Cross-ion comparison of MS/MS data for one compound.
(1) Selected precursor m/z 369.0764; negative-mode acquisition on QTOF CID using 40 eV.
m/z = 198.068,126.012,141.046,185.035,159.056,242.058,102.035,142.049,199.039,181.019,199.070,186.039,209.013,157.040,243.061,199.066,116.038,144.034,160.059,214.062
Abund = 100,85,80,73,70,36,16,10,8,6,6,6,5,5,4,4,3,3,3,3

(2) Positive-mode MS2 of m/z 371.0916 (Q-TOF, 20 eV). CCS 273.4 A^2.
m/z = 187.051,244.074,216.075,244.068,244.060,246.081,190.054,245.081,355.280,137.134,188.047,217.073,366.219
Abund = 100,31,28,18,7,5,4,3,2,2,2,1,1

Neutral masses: 370.0837 from 369.0764 as [M-H]-; 370.0843 from 371.0916 as [M+H]+.
1. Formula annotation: C18H15ClN4O3
2. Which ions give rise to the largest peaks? from the [M-H]- precursor, 198.068 C11H8N3O-; 185.035 C10H5N2O2-; 159.056 C9H7N2O-; 141.046 C9H5N2-; 126.012 C6H5ClN-
3. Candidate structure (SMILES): Cc1nnc(-c2ccc(C(=O)NCC(=O)Nc3ccc(Cl)cc3)cc2)o1
